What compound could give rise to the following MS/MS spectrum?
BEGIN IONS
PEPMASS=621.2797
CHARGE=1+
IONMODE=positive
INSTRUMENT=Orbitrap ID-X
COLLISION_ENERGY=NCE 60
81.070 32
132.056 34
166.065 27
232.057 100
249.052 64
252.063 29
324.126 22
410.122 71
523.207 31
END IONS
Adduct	[M+H]+
Neutral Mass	620.2723
Precursor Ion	C33H36F3N6O3+
Fragments	523.207 C27H26F3N6O2+; 410.122 C21H15F3N5O+; 132.056 C7H6N3+; 81.070 C6H9+
Formula	C33H35F3N6O3
Rdbe	18
Class	Benzimidazoles
Groups	amide, alcohol, benzene ring, imidazole, pyrazole, trifluoromethyl
Smiles	CC(C)CCNC(=O)c1ccc2c(c1)nc(Nc1n[nH]c3ccc(-c4ccccc4OC(F)(F)F)cc13)n2C1CCC(O)CC1
Name	IRAK inhibitor 4
